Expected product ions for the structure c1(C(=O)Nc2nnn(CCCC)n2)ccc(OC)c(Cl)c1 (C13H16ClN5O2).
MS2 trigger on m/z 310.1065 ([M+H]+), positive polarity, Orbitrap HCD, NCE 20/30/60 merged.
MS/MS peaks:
95.0485 0.04, 112.0251 0.08 <C2H2N5O+>, 143.0255 0.05 <C7H8ClO+>, 159.0203 0.04, 169.0048 1.00 <C8H6ClO2+>, 254.0438 0.52 <C9H9ClN5O2+>, 292.0964 0.05 <C13H15ClN5O+>, 310.1065 0.59 <C13H17ClN5O2+>.
